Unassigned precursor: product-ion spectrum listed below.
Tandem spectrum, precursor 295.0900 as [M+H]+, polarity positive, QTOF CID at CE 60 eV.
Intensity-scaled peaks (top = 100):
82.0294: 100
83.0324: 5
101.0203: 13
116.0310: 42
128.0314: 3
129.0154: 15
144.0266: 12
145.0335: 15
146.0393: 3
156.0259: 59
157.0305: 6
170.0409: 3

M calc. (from [M+H]+): 295.0900 - 1.0073 = 294.0827 Da
51 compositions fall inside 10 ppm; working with C14H12F2N2O3 (+3.8 ppm; RDBE 9).
Fragment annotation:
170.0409 C8H6F2NO+, loss of C6H7NO2
156.0259 C7H4F2NO+, loss of C7H9NO2
145.0335 C6H5F2NO+, loss of C8H8NO2
144.0266 C6H4F2NO+, loss of C8H9NO2
129.0154 C6H3F2O+, loss of C8H10N2O2
116.0310 C5H4F2N+, loss of C9H9NO3
101.0203 C5H3F2+, loss of C9H10N2O3
Each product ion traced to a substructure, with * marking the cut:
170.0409 *C1CN(*)c2cc(F)c(F)cc2O1
129.0154 *Oc1cc(F)c(F)cc1*
Our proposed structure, CC1CN(C(=O)Cc2ccon2)c2cc(F)c(F)cc2O1, matches the formula C14H12F2N2O3.
